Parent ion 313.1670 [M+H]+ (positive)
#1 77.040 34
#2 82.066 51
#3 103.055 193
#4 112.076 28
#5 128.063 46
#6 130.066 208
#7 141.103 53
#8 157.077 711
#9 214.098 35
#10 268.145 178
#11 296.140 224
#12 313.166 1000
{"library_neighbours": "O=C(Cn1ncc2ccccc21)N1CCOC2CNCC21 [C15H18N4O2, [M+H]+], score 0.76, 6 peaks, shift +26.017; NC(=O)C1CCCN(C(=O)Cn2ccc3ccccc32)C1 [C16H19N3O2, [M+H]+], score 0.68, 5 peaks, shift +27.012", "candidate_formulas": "C16H25ClN2O2 (-2.3 ppm), C9H22ClFN8O (+2.6 ppm), C17H20N4O2 (+3.5 ppm), C12H26FN2O4P (-5.4 ppm); 31 CHNOPSFCl formulas within 10 ppm", "formula": "C17H20N4O2", "diagnostic_ions": "77.040 = phenyl", "smiles": "C(C(=O)N1CCC(C(N)=O)CC1)n1cc(-c2ccccc2)cn1", "name": "1-[2-(4-phenyl-1H-pyrazol-1-yl)acetyl]piperidine-4-carboxamide", "instrument": "Bruker timsTOF Pro 2", "collision_energy": "20/40/60 eV combined", "ccs": "175.4"}
